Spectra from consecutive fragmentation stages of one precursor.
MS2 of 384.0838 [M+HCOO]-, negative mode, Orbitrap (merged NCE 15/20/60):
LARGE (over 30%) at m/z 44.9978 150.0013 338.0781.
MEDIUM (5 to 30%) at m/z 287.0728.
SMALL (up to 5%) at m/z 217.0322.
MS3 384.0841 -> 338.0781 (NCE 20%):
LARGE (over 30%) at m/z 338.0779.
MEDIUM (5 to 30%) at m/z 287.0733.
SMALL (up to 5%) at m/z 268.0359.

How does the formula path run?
C16H16F2N3O4S- -(CH2O2)-> C15H14F2N3O2S-
What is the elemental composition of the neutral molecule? C15H15F2N3O2S
Structure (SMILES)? n12nc(C(=O)Nc3ccc(SC(F)F)cc3)cc1C(O)CCC2
